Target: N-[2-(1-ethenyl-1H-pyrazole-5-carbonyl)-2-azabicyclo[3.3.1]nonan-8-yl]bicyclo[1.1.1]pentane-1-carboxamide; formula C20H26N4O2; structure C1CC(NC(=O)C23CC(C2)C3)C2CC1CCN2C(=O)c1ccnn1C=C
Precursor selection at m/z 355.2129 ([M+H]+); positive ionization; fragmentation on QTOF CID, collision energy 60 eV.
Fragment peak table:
{67.029, 84}
{77.038, 73}
{79.054, 201}
{91.054, 87}
{93.045, 341}
{95.024, 245}
{105.070, 73}
{121.040, 999}
CCS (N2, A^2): 188.7
